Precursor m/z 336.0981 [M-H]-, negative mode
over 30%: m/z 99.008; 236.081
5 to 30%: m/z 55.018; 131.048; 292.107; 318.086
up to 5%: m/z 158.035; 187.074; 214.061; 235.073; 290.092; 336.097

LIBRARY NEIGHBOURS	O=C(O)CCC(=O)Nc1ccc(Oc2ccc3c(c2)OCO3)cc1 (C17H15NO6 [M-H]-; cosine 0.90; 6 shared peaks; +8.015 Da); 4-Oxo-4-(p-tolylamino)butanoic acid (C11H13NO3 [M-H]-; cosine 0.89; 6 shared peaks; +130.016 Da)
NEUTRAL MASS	337.1063
FORMULA	C18H15N3O4
PRECURSOR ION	C18H14N3O4-
FRAGMENTS	318.086 C18H12N3O3-, 292.107 C17H14N3O2-, 290.092 C17H12N3O2-, 236.081 C14H10N3O-, 131.048 C7H5N3-, 99.008 C4H3O3-, 55.018 C3H3O-
NEUTRAL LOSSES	H2O (water) to 318.086, CO2 (carbon dioxide) to 292.107, CH2O2 (formic acid (or H2O + CO)) to 290.092
GROUPS	carboxylic acid, amide, benzene ring, pyrazole
SMILES	O=C(O)CCC(=O)Nc1ccc2c(cnn2C(=O)c2ccccc2)c1
NAME	4-[(1-benzoyl-1H-indazol-5-yl)amino]-4-oxobutanoic acid
INSTRUMENT	Orbitrap ID-X
COLLISION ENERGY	NCE 30
